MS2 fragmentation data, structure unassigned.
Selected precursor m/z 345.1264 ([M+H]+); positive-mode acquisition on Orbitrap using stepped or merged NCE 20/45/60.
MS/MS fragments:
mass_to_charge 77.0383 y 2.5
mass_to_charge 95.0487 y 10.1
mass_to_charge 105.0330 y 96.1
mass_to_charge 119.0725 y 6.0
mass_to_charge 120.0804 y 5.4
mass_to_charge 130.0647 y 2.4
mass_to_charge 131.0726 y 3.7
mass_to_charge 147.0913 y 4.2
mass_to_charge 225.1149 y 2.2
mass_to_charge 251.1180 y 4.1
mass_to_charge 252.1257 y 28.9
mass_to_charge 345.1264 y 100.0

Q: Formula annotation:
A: C18H20N2O3S
Q: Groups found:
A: amide, aniline nitrogen, sulfonamide, benzene ring
Q: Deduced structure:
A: c12ccc(NS(=O)(=O)CC)cc1CN(C(=O)c1ccccc1)CC2
